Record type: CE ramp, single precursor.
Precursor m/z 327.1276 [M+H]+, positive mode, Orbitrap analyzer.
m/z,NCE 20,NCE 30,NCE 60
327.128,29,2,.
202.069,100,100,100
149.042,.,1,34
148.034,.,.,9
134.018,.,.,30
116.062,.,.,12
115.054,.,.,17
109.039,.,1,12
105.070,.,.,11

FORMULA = C17H18N4OS
SMILES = Cc1sc(CCNC(=O)c2ccnn2C)nc1-c1ccccc1
